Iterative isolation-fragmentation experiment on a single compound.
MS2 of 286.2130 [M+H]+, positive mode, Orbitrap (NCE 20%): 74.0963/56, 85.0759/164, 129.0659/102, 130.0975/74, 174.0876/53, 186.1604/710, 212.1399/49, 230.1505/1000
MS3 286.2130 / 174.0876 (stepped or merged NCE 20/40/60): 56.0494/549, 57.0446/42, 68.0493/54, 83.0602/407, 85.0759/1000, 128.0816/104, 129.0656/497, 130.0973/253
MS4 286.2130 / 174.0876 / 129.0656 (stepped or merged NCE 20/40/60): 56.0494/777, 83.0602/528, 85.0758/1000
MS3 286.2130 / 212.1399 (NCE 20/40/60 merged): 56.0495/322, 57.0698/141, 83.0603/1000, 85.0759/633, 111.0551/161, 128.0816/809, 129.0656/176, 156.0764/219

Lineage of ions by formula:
C14H28N3O3+, minus C8H16 gives C6H12N3O3+, minus CH3NO gives C5H9N2O2+
C14H28N3O3+, minus C4H10O gives C10H18N3O2+
1. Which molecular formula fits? C14H27N3O3
2. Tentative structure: CC(C)(C)OC(=O)N1CCNC(C(=O)NC(C)(C)C)C1
